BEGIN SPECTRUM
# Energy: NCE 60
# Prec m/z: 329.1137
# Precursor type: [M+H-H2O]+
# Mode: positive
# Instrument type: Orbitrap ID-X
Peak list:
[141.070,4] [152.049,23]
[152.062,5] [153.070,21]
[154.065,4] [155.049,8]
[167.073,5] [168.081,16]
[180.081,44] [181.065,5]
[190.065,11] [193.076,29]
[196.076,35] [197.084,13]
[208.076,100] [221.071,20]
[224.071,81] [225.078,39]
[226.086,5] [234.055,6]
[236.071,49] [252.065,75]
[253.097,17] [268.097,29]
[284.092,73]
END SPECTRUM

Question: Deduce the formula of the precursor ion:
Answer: C17H17N2O5+
Question: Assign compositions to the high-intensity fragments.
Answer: 284.092 C16H14NO4+, 268.097 C16H14NO3+, 252.065 C15H10NO3+, 236.071 C15H10NO2+, 225.078 C14H11NO2+, 224.071 C14H10NO2+, 193.076 C13H9N2+, 153.070 C12H9+
Question: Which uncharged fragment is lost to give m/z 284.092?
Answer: CH3NO
Question: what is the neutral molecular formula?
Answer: C17H18N2O6
Question: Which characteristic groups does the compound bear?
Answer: ester; methoxy; nitro; benzene ring
Question: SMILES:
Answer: COC(=O)C1=C(C)NC(C)=C(C(=O)OC)C1c1ccccc1[N+](=O)[O-]
Question: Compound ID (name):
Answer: nifedipine
